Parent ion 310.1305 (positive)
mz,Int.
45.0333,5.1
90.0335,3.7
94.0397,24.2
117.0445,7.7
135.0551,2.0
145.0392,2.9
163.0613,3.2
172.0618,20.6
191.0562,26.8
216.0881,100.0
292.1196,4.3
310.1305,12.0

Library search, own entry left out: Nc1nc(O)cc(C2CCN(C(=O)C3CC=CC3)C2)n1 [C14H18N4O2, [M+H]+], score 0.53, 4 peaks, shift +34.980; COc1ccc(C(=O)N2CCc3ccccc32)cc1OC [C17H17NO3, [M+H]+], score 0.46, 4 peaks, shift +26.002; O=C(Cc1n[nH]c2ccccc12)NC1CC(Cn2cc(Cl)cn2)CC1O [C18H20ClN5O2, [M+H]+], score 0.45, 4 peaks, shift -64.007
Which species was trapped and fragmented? [M+H]+
Which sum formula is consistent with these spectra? C16H15N5O2
What's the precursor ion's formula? C16H16N5O2+
Write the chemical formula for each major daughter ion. 216.0881 C10H10N5O+; 172.0618 C8H6N5+; 94.0397 C4H4N3+
Structure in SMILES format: O=C(NCCOc1ccccc1)c1ccc(-n2cccn2)nn1
MS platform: Orbitrap ID-X
CE: NCE 20/30/60 merged
